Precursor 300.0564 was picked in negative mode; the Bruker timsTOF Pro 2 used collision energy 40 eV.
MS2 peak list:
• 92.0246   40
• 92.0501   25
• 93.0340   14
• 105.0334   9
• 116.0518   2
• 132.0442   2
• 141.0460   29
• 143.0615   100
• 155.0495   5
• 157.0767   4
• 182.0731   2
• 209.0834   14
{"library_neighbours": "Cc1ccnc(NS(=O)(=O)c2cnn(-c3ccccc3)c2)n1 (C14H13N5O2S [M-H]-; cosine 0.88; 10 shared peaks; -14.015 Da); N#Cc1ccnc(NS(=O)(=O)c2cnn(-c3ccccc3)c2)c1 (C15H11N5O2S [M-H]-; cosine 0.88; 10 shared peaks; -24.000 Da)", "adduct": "[M-H]-", "neutral_mass": "301.0633", "candidate_formulas": "C13H11N5O2S (+1.1 ppm), C10H18ClFNO4P (-3.1 ppm), C7H14Cl2FN7O (+5.3 ppm), C10H10ClF2N7 (-5.8 ppm); 47 CHNOPSFCl formulas within 10 ppm", "formula": "C13H11N5O2S", "precursor_ion": "C13H10N5O2S-", "fragments": "143.0615 C9H7N2-, 141.0460 C9H5N2-, 92.0246 C4H2N3-", "groups": "sulfonamide; benzene ring; pyrazole; pyrimidine", "name": "1-phenyl-N-(pyrimidin-2-yl)-1H-pyrazole-4-sulfonamide", "smiles": "O=S(=O)(Nc1ncccn1)c1cnn(-c2ccccc2)c1"}
